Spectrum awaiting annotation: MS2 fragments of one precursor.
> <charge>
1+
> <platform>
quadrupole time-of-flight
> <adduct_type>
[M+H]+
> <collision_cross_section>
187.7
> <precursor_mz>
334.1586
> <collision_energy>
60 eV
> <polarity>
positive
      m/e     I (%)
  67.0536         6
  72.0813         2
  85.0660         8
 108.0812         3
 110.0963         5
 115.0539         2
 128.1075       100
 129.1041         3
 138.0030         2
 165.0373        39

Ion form [M+H]+; neutral M computed as 334.1586 - 1.0073 = 333.1513.
Mass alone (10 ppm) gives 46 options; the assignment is C17H23N3O2S, error +0.7 ppm, RDBE 8.
Fragment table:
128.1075 C7H14NO+, loss of C10H10N2OS
110.0963 C7H12N+, loss of C10H12N2O2S
85.0660 C5H9O+, loss of C12H15N3OS
67.0536 C5H7+, loss of C12H17N3O2S
Substructure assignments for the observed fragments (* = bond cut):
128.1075 *CN(C)CC1CC(O)C1
110.0963 *CN(C)CC1CC(*)C1
85.0660 *CC1CC(O)C1
67.0536 *CC1CC(*)C1
Everything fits CN(Cc1nnc(-c2cc3c(s2)CCCC3)o1)CC1CC(O)C1, a C17H23N3O2S molecule.
